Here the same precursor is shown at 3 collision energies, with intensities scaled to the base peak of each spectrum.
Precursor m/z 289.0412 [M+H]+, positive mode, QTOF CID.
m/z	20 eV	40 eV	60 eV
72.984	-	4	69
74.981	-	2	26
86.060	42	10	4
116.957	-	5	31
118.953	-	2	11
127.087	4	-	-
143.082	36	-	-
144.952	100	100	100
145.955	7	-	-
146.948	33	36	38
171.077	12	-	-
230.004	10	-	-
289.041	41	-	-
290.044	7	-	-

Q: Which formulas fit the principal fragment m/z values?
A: 230.004 C9H9ClNO2S+; 171.077 C7H11N2O3+; 144.952 C5H2ClOS+; 143.082 C6H11N2O2+; 116.957 C4H2ClS+; 86.060 C4H8NO+
Q: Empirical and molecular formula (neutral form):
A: C11H13ClN2O3S
Q: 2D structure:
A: C(=O)(c1ccc(Cl)s1)N1CCOC(C(=O)NC)C1
